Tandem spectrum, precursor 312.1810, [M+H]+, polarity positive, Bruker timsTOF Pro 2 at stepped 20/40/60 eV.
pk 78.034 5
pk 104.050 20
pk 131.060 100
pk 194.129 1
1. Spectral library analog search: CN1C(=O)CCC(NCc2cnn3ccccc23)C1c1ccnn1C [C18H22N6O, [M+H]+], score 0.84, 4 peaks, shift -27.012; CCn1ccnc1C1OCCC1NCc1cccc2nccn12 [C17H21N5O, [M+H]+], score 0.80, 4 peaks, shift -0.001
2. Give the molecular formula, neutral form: C17H21N5O
3. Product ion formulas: 131.060 C8H7N2+; 104.050 C7H6N+; 78.034 C5H4N+
4. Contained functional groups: secondary amine; pyridine; imidazole; pyrazole
5. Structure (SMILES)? CCn1ccnc1C1OCCC1NCc1cnn2ccccc12
